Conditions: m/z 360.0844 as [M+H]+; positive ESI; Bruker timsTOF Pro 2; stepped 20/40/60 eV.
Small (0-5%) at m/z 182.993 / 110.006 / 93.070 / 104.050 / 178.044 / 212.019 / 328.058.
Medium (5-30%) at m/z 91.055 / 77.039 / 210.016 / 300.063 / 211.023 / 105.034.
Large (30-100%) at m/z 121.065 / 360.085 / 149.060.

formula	C17H17N3O2S2
smiles	n1(CC)c(SC(C(=O)OC)c2ccccc2)nnc1-c1cccs1
